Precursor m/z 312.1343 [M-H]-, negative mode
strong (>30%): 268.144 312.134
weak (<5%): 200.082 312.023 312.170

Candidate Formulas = C9H23N5O5S (-1.3 ppm), C17H19N3O3 (-3.4 ppm), C15H18F3N3O (+4.4 ppm); 17 CHNOPSFCl formulas within 5 ppm
Formula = C17H19N3O3
Neutral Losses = CO2 (carbon dioxide) to 268.144
Rdbe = 10
Smiles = C1CC(C(=O)O)CN(c2cc(-c3ccc(OC)cc3)ncn2)C1
Instrument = Orbitrap ID-X
Collision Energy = 20% (normalized)
